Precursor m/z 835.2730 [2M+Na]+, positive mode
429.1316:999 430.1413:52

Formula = C20H18F4N4O
Instrument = Bruker timsTOF Pro 2
Collision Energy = stepped 20/40/60 eV
